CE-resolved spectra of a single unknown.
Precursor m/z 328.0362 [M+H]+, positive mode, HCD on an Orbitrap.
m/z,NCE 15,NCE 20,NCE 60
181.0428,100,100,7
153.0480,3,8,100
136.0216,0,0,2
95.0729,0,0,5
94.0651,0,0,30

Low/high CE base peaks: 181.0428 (C8H9N2OS+) / 153.0480 (C7H9N2S+).
Fragmentation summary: 181.0428 C8H9N2OS+; 153.0480 C7H9N2S+
Top-ranked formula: C11H13N5OS3
Which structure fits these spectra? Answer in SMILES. N(C(=O)CSc1nc(C)cc(C)n1)c1nnc(SC)s1
